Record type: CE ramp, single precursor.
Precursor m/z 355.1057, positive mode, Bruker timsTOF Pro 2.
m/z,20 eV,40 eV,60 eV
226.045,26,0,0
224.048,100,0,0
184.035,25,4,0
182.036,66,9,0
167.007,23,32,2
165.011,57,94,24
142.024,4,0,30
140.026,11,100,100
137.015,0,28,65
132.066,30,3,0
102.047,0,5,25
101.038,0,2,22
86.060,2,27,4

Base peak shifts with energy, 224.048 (C11H11ClNO2+) first, then 140.026 (C7H7ClN+) at the top of the ramp.
{"adduct": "[M+H]+", "formula": "C16H19ClN2O5", "smiles": "CC(=O)NC(CC(=O)N1CCOCC1C(=O)O)c1ccc(Cl)cc1"}
